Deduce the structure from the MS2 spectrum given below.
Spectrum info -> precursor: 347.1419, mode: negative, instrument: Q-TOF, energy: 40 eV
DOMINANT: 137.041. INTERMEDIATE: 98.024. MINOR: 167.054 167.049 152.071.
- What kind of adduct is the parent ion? [M-H]-
- Which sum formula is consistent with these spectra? C18H21FN2O4
- Tentative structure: O=C(NCCc1cc(F)cc2c1OCOC2)C1CC(=O)N(C2CC2)C1
- Best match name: 1-cyclopropyl-N-[2-(6-fluoro-2,4-dihydro-1,3-benzodioxin-8-yl)ethyl]-5-oxopyrrolidine-3-carboxamide
